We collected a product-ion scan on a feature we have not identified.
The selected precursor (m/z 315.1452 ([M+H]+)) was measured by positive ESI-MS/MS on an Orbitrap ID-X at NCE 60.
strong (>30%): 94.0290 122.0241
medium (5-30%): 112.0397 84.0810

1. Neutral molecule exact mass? 314.1379
2. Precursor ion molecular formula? C16H19N4O3+
3. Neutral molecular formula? C16H18N4O3
4. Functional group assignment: amide, phenol, pyridine, piperidine
5. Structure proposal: O=C(c1cncc(O)c1)N1CCCCC1c1noc(C2CC2)n1
